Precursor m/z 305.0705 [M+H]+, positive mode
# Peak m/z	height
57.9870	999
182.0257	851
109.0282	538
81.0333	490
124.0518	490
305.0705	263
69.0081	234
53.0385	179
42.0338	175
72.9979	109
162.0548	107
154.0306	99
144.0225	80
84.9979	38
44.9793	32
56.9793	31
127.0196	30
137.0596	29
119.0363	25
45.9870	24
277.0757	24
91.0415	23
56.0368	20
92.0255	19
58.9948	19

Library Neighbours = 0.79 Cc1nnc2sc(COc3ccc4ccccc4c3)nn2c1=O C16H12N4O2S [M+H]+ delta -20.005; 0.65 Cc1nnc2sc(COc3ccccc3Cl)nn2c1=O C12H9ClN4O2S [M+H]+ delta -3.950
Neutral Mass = 304.0630
Candidate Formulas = C13H12N4O3S (+0.7 ppm), C11H14FN2O5P (+2.6 ppm), C15H13ClF4 (-3.2 ppm), C11H17N2O4PS (-4.7 ppm), C8H12F4N4O2S (+5.0 ppm); 34 CHNOPSFCl formulas within 5 ppm
Formula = C13H12N4O3S
Rdbe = 10
Smiles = COc1ccc(OCc2nn3c(=O)c(C)nnc3s2)cc1
Instrument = Orbitrap ID-X, MSn scans merged into one pseudo-MS2
Collision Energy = merged NCE 20/30/40/60
